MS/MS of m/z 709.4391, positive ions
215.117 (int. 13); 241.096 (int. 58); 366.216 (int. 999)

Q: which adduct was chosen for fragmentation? [2M+Na]+. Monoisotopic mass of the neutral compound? 343.2260. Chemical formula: C20H29N3O2. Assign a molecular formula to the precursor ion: C40H58N6NaO4+. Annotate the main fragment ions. 366.216 C20H29N3NaO2+, 241.096 C12H14N2NaO2+. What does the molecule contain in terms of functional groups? amide; urea; benzene ring. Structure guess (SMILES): C12CCC(C1)CC2CNC(=O)NCCc1cccc(C(=O)N(C)C)c1. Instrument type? Bruker timsTOF Pro 2. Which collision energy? 60 eV. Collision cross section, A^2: 265.8.
